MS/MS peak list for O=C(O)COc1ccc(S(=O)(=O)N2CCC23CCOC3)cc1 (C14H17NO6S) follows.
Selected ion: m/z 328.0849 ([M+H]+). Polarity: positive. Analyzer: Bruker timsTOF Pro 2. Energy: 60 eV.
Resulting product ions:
Ion m/z: 74.016,75.024,77.040,81.034,82.066,92.026,94.065,95.050,105.034,107.013,109.029,121.029
RA: 4,36,59,64,4,92,4,5,17,12,100,27
assignment: C6H2+,C6H3+,C6H5+,C5H5O+,C5H8N+,C6H4O+,C6H8N+,C6H7O+,C7H5O+,-,-,C7H5O2+
Collision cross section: 167.9
